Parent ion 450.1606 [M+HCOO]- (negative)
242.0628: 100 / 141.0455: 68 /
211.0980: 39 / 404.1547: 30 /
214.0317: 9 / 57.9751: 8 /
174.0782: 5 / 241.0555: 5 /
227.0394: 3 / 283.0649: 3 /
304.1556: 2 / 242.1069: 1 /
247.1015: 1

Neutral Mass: 405.1623
Formula: C22H23N5OS
Fragments: 404.1547 C22H22N5OS-; 283.0649 C14H11N4OS-; 241.0555 C12H9N4S-; 227.0394 C11H7N4S-; 214.0317 C10H6N4S-; 211.0980 C12H11N4-; 57.9751 CNS-
Neutral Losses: CH2O2 (formic acid from the adduct) to 404.1547
Smiles: CCn1c(SCC(=O)NCCc2ccccc2)nnc1-c1c[nH]c2ccccc12
Instrument: Orbitrap ID-X
Collision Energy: NCE 20/30/60 merged
